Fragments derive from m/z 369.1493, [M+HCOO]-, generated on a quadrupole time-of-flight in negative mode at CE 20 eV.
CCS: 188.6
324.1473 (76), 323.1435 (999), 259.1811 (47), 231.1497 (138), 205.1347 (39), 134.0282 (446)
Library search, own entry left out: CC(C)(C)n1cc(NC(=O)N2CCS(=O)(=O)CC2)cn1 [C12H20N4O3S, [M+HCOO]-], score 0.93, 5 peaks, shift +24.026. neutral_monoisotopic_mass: 324.1508. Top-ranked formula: C16H24N2O3S. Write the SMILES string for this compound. C1CN(C(=O)NCCc2c(C)cc(C)cc2C)CCS1(=O)=O.
